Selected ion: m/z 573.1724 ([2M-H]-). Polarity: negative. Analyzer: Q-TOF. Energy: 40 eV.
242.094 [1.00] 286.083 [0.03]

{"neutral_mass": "287.0906", "formula": "C14H13N3O4", "fragments": "286.083 C14H12N3O4-, 242.094 C13H12N3O2-", "smiles": "O=C(O)C1CCCN1C(=O)c1cnc2ccccn2c1=O"}
